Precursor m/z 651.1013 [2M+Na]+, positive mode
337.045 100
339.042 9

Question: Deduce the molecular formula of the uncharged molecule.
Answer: C16H14N2OS2
Question: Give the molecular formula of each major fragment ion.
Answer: 337.045 C16H14N2NaOS2+
Question: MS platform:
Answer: Bruker timsTOF Pro 2
Question: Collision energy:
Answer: 20 eV
Question: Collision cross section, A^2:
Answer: 255.4
